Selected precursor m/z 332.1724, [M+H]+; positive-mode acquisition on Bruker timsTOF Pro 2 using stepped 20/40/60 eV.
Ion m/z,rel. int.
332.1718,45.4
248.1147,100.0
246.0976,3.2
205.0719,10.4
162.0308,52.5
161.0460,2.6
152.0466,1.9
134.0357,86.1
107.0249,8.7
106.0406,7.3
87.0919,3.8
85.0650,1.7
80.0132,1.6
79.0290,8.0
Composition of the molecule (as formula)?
C16H21N5O3
Substructures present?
amide, pyridine, piperazine, imidazole
Enter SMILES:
CC(C)(C)C(=O)N1CCN(C(=O)c2ccc3[nH]c(=O)[nH]c3n2)CC1
What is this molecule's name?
5-[4-(2,2-dimethylpropanoyl)piperazine-1-carbonyl]-1H,2H,3H-imidazo[4,5-b]pyridin-2-one
